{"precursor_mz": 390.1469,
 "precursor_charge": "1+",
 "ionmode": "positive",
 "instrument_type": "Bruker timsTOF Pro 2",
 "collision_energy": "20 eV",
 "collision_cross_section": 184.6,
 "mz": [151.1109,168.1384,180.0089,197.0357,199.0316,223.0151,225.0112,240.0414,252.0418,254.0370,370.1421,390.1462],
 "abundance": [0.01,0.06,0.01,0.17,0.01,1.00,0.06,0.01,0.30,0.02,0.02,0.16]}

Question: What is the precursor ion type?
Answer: [M+H]+
Question: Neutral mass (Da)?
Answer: 389.1385
Question: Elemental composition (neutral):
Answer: C17H22F3N3O2S
Question: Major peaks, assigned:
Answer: 252.0418 C8H9F3N3OS+, 223.0151 C7H6F3N2OS+, 197.0357 C6H8F3N2S+
Question: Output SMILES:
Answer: Cc1csc(C(NC(=O)N2CC3(CCOCC3)C2C2CC2)C(F)(F)F)n1
